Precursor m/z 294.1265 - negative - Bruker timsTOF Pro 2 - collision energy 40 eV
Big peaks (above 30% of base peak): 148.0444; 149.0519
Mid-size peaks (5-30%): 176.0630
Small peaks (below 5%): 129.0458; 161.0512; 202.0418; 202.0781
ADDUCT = [M-H]-
FORMULA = C14H18FN3O3
FRAGMENTS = 176.0630 C9H7FN3-; 149.0519 C8H6FN2-; 148.0444 C8H5FN2-
SMILES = COCCN(CC(=O)OC)Cc1nc2c(F)cccc2[nH]1
